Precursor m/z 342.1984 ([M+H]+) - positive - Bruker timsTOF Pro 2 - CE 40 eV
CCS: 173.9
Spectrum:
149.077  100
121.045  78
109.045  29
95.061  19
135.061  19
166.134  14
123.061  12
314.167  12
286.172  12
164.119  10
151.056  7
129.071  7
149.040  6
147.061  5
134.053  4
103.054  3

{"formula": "C20H24FN3O", "smiles": "c1c(F)cccc1C1(C(=O)N2CCC(Cc3cnn(C)c3)C2)CCC1"}
